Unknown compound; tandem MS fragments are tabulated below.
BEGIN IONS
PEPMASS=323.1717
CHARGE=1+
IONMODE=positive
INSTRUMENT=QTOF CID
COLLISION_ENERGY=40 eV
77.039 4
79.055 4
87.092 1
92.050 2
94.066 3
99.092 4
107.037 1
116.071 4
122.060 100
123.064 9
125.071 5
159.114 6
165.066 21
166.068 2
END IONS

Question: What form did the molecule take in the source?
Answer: [M+H]+
Question: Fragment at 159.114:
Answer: C7H15N2O2+
Question: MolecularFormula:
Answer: C15H22N4O4
Question: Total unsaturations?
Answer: 7
Question: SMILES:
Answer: COCC(=O)N1CCN(C(=O)NCc2cccc(OC)n2)CC1
